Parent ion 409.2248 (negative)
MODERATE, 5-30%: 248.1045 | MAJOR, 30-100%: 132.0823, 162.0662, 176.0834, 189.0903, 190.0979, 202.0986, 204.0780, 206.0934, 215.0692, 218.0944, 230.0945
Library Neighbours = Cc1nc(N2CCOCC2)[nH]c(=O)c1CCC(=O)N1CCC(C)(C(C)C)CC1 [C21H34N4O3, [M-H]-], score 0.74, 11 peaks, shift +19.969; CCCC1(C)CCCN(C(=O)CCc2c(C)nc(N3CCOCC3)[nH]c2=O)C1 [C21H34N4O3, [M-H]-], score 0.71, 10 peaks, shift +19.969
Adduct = [M-H]-
Neutral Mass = 410.2318
Formula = C23H30N4O3
Fragments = 230.0945 C12H12N3O2-, 176.0834 C9H10N3O-, 132.0823 C9H10N-
Groups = amide, benzene ring, morpholine, pyrimidine
Smiles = Cc1nc(N2CCOCC2)[nH]c(=O)c1CCC(=O)NCC1(c2ccccc2)CCC1
Name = 3-[4-methyl-2-(morpholin-4-yl)-6-oxo-1,6-dihydropyrimidin-5-yl]-N-[(1-phenylcyclobutyl)methyl]propanamide
Instrument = Bruker timsTOF Pro 2
Collision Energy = 60 eV
Ccs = 203.1
